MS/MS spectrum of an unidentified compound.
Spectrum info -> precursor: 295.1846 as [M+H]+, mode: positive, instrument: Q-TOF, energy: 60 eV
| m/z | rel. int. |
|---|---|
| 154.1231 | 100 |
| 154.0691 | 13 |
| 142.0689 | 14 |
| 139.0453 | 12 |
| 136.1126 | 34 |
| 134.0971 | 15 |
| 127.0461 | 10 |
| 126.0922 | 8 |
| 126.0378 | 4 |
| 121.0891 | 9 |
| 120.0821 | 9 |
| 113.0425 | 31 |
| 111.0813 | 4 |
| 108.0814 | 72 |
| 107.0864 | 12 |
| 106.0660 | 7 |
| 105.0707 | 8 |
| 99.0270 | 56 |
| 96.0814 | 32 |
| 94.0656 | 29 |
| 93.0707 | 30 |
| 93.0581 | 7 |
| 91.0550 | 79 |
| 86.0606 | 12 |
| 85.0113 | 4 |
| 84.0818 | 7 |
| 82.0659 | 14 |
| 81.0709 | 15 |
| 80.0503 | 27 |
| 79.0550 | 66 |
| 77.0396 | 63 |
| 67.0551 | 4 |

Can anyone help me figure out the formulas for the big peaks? 154.1231 C9H16NO+, 108.0814 C7H10N+, 91.0550 C7H7+, 79.0550 C6H7+, 77.0396 C6H5+. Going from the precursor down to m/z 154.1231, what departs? C7H11NS. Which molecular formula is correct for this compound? C16H26N2OS. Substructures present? alcohol; tertiary amine; piperidine; thiazole. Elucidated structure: CC(C)(C)c1csc(CN2CCC(O)CC23CCC3)n1.
